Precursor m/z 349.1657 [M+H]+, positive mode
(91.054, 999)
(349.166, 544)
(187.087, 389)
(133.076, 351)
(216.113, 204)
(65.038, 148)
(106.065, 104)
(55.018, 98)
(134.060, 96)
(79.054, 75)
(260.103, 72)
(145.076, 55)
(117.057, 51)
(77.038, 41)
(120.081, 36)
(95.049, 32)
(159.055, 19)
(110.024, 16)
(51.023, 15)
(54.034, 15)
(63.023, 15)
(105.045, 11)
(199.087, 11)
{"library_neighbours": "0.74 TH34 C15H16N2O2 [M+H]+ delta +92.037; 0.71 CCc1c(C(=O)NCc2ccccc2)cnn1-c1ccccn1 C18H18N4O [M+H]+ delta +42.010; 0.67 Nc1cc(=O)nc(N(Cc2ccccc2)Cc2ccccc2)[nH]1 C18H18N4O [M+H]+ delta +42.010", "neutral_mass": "348.1586", "formula": "C20H20N4O2", "diagnostic_ions": "91.054 = benzyl/tropylium; 77.038 = phenyl", "smiles": "C1C(c2nc(Cc3ccccc3)no2)CN1C(=O)Nc1ccc(C)cc1", "instrument": "Orbitrap ID-X, MSn scans merged into one pseudo-MS2", "collision_energy": "NCE 15/20/40/60 merged"}
